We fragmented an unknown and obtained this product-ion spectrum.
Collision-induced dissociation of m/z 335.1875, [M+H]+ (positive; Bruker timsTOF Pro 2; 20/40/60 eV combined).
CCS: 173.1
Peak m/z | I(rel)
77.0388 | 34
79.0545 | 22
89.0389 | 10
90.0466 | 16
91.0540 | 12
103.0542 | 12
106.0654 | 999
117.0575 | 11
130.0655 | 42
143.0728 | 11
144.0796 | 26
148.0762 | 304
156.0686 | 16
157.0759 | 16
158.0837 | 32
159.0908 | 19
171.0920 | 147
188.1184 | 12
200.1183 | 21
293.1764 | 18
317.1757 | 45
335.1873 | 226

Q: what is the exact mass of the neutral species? 334.1794. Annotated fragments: 317.1757 C20H21N4+, 171.0920 C11H11N2+, 158.0837 C10H10N2+, 148.0762 C9H10NO+, 130.0655 C9H8N+, 106.0654 C7H8N+, 77.0388 C6H5+. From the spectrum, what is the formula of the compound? C20H22N4O. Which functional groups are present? amide; secondary amine; benzene ring; pyrazole. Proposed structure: CC(=O)Nc1ccc(CNCCc2ccc(-n3cccn3)cc2)cc1.
